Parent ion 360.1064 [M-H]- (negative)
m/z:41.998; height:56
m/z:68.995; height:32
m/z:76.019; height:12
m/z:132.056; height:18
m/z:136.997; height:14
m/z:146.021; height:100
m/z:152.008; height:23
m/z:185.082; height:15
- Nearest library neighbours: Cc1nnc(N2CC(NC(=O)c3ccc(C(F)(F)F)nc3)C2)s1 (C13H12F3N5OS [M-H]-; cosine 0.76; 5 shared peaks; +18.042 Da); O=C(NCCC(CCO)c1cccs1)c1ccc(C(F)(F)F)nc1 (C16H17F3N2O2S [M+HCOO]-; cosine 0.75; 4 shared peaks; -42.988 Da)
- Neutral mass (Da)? 361.1150
- Possible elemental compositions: C15H19N7S2 (-1.8 ppm), C12H25FNO6PS (+3.5 ppm), C17H14F3N5O (-3.8 ppm); 46 CHNOPSFCl formulas within 5 ppm
- Which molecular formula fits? C17H14F3N5O
- Ion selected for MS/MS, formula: C17H13F3N5O-
- Determine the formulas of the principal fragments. 185.082 C10H9N4-; 146.021 C6H3F3N-; 132.056 C7H6N3-; 68.995 CF3-; 41.998 CNO-
- Canonical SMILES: Cc1cc2ncc3c(n2n1)CCN(C(=O)c1ccc(C(F)(F)F)nc1)C3
- MS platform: Orbitrap ID-X
- Which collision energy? NCE 60
